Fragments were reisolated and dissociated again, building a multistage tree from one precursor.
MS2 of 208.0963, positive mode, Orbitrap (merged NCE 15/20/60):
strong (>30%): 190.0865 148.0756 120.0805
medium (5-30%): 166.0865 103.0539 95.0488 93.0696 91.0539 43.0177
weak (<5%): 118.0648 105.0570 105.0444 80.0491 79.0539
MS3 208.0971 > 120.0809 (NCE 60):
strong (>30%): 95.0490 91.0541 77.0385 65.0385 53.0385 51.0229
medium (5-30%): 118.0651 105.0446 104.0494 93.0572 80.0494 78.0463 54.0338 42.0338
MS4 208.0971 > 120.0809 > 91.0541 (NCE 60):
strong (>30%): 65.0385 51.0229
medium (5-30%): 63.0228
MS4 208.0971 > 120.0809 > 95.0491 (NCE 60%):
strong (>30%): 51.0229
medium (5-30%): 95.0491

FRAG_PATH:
C11H14NO3+ -(C3H4O3)-> C8H10N+ -(CH3N)-> C7H7+
- Which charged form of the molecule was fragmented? [M+H]+
- Formula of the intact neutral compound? C11H13NO3
- Resolved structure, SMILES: CC(=O)Nc1c(C)cc(C)cc1C(=O)O
